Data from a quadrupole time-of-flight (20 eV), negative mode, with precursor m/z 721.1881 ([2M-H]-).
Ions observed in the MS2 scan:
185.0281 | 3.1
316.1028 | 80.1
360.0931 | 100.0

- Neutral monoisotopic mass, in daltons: 361.0984
- Formula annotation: C18H19NO5S
- Unsaturation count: 10
- Functional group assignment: carboxylic acid; methoxy; aniline nitrogen; sulfonamide; benzene ring
- Deduced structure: COc1cccc(CS(=O)(=O)N2CCC(C(=O)O)c3ccccc32)c1
